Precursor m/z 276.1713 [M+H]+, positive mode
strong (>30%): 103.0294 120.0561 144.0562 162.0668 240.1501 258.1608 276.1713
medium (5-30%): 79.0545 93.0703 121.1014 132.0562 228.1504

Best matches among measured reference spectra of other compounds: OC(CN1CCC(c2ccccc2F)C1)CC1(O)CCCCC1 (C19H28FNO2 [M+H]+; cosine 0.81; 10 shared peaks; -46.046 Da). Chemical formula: C15H21N3O2. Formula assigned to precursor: C15H22N3O2+. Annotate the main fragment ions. 258.1608 C15H20N3O+; 162.0668 C8H8N3O+; 103.0294 C6H3N2+. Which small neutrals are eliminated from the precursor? H2O (water) to 258.1608. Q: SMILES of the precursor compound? N#Cc1ccc(NC(CO)C(O)C2CCCCC2)nc1. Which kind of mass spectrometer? Bruker timsTOF Pro 2. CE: 20/40/60 eV combined. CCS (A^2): 171.6.
